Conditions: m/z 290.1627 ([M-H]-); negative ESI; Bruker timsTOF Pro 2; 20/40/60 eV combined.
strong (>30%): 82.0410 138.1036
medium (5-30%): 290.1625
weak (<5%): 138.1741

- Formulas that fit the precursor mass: C14H21N5O2 (+1.6 ppm), C13H26ClN3O2 (-4.7 ppm), C9H21F4N5O (+6.0 ppm), C13H25NO6 (+6.1 ppm), C12H20F3N5 (+9.9 ppm); 9 CHNOPSFCl formulas within 10 ppm
- Assigned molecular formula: C14H21N5O2
- What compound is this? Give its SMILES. CCCCn1nccc1NC(=O)NCc1c(C)noc1C
